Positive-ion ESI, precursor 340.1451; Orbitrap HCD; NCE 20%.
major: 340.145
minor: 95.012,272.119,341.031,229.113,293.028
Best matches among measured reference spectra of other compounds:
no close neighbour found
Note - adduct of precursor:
[M+H]+
Formula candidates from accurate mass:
C19H18FN3O2 (-1.4 ppm), C14H18F5N3O (+2.4 ppm), C14H27ClNO4P (+3.5 ppm), C16H19F2N3O3 (-4.8 ppm); 27 CHNOPSFCl formulas within 5 ppm
State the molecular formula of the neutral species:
C19H18FN3O2
MS2 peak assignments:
95.012 C5H3O2+
Name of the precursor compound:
3-[3-(4-FLUOROPHENYL)-1H-PYRAZOL-5-YL]-1-(FURAN-3-CARBONYL)PIPERIDINE
Annotation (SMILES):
O=C(c1ccoc1)N1CCCC(c2cc(-c3ccc(F)cc3)n[nH]2)C1
